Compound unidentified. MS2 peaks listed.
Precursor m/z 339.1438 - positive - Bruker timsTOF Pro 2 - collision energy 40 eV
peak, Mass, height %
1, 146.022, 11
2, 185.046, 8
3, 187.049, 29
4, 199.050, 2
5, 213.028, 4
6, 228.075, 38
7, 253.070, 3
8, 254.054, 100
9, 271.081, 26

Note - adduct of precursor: [M+H]+. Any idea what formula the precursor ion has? C16H18F3N4O+. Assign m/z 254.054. C11H7F3N3O+. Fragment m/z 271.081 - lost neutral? C5H8. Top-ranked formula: C16H17F3N4O. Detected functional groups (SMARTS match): amide, pyridine, pyrazole, trifluoromethyl. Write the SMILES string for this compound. Cc1c(C(=O)NC2CCCC2)cnn1-c1ccc(C(F)(F)F)cn1.
